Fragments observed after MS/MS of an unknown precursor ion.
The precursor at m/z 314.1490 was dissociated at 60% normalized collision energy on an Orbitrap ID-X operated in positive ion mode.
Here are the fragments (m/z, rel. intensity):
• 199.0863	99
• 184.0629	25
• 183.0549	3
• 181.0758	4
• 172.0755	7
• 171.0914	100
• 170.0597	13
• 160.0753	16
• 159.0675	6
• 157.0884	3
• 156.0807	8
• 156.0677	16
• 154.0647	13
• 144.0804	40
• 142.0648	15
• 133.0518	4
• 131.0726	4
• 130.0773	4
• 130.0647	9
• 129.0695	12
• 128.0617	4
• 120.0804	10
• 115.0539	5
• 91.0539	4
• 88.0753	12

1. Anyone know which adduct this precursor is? [M+H]+
2. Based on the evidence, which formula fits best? C17H19N3O3
3. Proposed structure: Cc1ccccc1-c1ccc(=O)n(CC(=O)N2CCOCC2)n1
